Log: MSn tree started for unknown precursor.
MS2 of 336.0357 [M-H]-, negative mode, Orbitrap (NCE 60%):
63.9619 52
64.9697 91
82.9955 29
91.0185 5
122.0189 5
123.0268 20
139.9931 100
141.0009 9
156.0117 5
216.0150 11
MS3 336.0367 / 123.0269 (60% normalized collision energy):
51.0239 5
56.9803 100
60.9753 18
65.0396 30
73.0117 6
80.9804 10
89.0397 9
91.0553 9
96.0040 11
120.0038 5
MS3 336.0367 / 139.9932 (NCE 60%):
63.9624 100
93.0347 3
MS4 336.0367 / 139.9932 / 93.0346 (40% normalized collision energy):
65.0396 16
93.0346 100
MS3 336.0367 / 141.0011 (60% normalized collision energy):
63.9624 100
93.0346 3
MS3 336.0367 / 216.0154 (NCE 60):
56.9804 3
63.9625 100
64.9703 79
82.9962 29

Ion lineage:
C15H14NO4S2-, minus C8H7NO4S gives C7H7S-
C15H14NO4S2-, minus C9H10NO2S gives C6H4O2S-
C15H14NO4S2-, minus C9H9NO2S gives C6H5O2S-
C15H14NO4S2-, minus C7H4O2 gives C8H10NO2S2-
Formula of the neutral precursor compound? C15H15NO4S2
Structure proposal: O=C(O)c1ccc(S(=O)(=O)N2CCCC2c2ccsc2)cc1
